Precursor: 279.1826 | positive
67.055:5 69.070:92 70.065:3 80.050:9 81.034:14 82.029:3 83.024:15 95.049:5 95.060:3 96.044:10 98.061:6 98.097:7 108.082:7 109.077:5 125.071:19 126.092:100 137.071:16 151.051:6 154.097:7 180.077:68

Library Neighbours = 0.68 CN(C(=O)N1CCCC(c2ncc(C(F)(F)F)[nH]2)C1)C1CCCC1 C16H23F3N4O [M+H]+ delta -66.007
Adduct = [M+H]+
Formula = C14H22N4O2
Smiles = O=C(N1CCC(c2nc(C)no2)C1)N(C)C1CCCC1
Instrument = Bruker timsTOF Pro 2
Collision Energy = 40 eV
